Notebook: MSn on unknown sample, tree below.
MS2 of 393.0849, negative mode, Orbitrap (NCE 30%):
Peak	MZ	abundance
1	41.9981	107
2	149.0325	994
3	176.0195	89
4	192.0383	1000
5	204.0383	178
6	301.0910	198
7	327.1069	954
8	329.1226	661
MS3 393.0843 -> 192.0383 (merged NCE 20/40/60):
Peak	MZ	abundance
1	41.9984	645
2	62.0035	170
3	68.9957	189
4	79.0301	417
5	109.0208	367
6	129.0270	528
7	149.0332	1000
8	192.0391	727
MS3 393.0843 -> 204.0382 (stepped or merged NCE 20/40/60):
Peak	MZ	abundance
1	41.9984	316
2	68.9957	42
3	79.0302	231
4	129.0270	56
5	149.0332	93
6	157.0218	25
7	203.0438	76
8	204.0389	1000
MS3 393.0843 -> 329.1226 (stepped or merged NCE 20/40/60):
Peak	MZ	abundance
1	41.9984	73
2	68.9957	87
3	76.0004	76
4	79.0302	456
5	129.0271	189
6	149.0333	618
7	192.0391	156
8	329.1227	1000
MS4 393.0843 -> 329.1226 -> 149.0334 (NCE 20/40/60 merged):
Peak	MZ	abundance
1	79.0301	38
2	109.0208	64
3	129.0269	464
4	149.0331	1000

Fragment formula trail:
C14H16F3N4O4S- -(C5H12FNO4S)-> C9H4F2N3-
C14H16F3N4O4S- -(O2S)-> C14H16F3N4O2- -(C9H12N2O2)-> C5H4F3N2-
Question: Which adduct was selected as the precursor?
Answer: [M-H]-
Question: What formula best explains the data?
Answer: C14H17F3N4O4S
Question: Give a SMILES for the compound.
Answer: CNC(=O)C1CCS(=O)(=O)C12CN(C(=O)c1n[nH]c(C(F)(F)F)c1C)C2
